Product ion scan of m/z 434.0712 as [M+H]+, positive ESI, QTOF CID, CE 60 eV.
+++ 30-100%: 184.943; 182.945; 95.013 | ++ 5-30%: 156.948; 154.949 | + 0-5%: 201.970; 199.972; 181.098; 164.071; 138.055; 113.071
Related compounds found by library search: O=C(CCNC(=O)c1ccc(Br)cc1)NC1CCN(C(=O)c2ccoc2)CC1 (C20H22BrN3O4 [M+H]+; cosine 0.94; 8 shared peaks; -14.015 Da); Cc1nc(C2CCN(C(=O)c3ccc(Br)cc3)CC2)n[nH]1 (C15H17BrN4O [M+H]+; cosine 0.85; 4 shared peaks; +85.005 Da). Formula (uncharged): C19H20BrN3O4. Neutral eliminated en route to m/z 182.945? C12H17N3O3. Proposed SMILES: O=C(NCCC(=O)N1CCN(C(=O)c2ccoc2)CC1)c1ccc(Br)cc1.
